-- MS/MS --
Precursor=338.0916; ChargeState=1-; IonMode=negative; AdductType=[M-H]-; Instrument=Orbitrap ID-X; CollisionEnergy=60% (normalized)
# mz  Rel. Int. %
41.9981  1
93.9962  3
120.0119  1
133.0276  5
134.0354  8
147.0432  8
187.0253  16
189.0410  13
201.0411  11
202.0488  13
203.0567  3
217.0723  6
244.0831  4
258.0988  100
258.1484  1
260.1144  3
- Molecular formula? C13H17N5O4S
- Predicted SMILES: CC1CN(C(=O)c2cnc3[nH]c(=O)[nH]c3c2)CCN1S(C)(=O)=O
